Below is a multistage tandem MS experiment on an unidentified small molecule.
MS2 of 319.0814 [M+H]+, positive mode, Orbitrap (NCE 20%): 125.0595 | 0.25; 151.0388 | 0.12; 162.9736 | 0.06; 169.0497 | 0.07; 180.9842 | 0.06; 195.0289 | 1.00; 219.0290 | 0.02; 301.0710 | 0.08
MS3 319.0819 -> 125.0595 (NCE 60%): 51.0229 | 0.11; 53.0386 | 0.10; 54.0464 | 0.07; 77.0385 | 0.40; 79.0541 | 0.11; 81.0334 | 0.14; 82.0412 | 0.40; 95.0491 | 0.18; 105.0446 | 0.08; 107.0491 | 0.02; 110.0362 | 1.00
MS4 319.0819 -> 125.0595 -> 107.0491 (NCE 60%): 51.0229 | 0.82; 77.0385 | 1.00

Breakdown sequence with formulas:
C16H15O7+ -(C9H6O5)-> C7H9O2+ -(H2O)-> C7H7O+
FORMULA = C16H14O7
CLASS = Benzophenones
NP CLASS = Polyketides > Aromatic polyketides
SMILES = c1(C(=O)c2c(O)cc(C)cc2O)c(O)cc(O)cc1C(=O)OC
NAME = methyl 2-(2,6-dihydroxy-4-methylbenzoyl)-3,5-dihydroxybenzoate
